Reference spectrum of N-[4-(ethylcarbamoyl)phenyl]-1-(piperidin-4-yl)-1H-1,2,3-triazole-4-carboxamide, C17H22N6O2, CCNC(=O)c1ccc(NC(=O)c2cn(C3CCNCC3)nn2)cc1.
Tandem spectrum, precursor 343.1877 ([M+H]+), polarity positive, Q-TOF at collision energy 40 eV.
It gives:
data <- data.frame(mass_to_charge = c(82.066, 84.081, 106.066, 120.045, 130.030, 133.078, 134.061, 144.045, 146.025, 146.060, 161.072, 172.040, 175.088, 177.105, 187.051, 191.082),
  h = c(20, 100, 9, 41, 44, 8, 16, 10, 10, 10, 30, 8, 27, 9, 48, 21),
  label = c("C5H8N+", "C5H10N+", "C7H8N+", "C7H6NO+", "C8H4NO+", "C8H9N2+", "C8H8NO+", "C9H6NO+", "C8H4NO2+", "C9H8NO+", "C9H9N2O+", "C10H6NO2+", "C10H11N2O+", NA, NA, "C10H11N2O2+"))
